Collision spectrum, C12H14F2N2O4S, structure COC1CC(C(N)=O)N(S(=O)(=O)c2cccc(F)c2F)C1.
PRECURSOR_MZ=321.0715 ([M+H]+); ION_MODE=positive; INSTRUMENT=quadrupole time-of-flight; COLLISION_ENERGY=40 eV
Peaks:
Dominant, over 30%: 113.0205 [C6H3F2+],176.9827 [C6H3F2O2S+],244.0249 [C10H8F2NO2S+]. Intermediate, 5 to 30%: 129.0159,141.0271. Minor, up to 5%: 99.0683 [C5H9NO+],132.9935,276.0500 [C11H12F2NO3S+].
CCS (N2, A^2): 161.7
